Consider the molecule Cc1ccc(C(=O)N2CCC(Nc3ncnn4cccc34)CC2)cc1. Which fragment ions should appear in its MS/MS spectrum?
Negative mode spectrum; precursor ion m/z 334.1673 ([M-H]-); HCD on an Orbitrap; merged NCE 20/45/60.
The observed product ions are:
334.167 100
133.051 47
91.030 25
132.056 24
187.098 14
159.067 7
134.061 6
146.072 5
41.998 4
